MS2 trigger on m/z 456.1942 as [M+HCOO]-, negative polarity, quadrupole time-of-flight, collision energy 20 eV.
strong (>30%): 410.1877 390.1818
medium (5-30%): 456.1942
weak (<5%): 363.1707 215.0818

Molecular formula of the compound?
C23H26FN3O3
Best-matching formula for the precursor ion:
C24H27FN3O5-
Major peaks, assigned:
410.1877 C23H25FN3O3-; 390.1818 C23H24N3O3-; 215.0818 C12H11N2O2-
Assigned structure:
O=C(NC1CC1)c1cccc(CNC(=O)C(c2ccccc2F)N2CCOCC2)c1
